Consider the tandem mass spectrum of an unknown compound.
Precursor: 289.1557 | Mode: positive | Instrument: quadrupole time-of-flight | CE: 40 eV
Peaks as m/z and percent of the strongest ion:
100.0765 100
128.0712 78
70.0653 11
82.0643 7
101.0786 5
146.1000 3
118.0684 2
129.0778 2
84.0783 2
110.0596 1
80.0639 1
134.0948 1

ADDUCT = [M+H]+
PRECURSOR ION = C16H21N2O3+
FRAGMENTS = 128.0712 C6H10NO2+, 100.0765 C5H10NO+, 70.0653 C4H8N+
FORMULA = C16H20N2O3
SMILES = c1ccc2c(c1)N(C(=O)CN1CCCC1C(=O)O)C(C)C2
